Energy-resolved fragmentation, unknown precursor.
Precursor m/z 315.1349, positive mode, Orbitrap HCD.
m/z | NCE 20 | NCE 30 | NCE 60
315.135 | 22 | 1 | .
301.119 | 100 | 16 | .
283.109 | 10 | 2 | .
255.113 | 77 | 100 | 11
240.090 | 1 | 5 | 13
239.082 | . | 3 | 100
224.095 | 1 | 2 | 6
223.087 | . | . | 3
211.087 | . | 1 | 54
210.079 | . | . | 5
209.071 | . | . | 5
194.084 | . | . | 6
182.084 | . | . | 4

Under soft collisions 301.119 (C16H17N2O4+) leads; under hard collisions 239.082 (C14H11N2O2+) leads.
Q: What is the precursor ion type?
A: [M+H]+
Q: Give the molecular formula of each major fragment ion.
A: 301.119 C16H17N2O4+, 255.113 C15H15N2O2+, 240.090 C14H12N2O2+, 239.082 C14H11N2O2+, 211.087 C13H11N2O+
Q: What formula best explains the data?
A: C17H18N2O4
Q: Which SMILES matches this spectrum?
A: CCc1c(C(=O)OC)ncc2[nH]c3cc(OC)c(OC)cc3c12
Q: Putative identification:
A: DMCM
